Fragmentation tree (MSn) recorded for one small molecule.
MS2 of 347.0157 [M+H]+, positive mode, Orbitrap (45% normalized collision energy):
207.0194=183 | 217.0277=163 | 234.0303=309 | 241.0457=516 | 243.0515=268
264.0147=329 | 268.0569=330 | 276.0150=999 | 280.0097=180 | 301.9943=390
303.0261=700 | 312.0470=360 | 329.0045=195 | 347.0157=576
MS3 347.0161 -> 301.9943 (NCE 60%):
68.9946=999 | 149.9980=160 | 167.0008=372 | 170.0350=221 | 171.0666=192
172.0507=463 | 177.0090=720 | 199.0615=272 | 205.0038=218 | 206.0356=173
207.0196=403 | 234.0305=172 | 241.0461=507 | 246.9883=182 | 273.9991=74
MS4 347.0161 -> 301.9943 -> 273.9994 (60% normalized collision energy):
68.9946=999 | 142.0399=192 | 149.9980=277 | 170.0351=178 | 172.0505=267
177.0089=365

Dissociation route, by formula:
C12H7ClF3N4O3+ -(CH3NO)-> C11H4ClF3N3O2+ -(CO)-> C10H4ClF3N3O+
1. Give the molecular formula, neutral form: C12H6ClF3N4O3
2. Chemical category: Organoheterocyclic compounds > Benzimidazoles
3. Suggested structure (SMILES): O=C(O)c1cnn(-c2nc3cc(OC(F)(F)F)c(Cl)cc3[nH]2)c1
